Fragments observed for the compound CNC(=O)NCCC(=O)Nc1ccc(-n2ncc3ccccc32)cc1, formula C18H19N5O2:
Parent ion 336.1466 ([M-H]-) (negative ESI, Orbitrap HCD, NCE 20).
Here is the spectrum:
      idx   peak_mz      Int.       Ion
        1   127.051       113 C5H7N2O2-
        2   208.088        79 C13H10N3-
        3   262.098        92 C16H12N3O-
        4   279.125       999 C16H15N4O-
